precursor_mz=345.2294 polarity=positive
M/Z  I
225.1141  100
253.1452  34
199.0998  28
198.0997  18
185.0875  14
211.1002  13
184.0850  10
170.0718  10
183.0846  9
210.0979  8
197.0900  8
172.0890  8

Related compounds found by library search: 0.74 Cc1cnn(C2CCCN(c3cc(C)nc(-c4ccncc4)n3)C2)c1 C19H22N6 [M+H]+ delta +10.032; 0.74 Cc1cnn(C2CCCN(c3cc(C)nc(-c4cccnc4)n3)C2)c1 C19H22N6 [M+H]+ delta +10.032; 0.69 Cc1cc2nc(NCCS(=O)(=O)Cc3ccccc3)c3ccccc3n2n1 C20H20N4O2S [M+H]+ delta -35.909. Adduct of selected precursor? [M+H]+. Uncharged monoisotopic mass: 344.2212. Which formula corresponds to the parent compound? C19H28N4O2. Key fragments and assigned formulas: 253.1452 C15H17N4+, 225.1141 C13H13N4+, 199.0998 C11H11N4+. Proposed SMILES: COC1CCCN(c2cc(C)nc(N3CCCC(OC)C3)c2C#N)C1. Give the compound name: 2,4-bis(3-methoxypiperidin-1-yl)-6-methylpyridine-3-carbonitrile. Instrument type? Bruker timsTOF Pro 2. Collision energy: 60 eV. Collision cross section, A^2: 184.6.
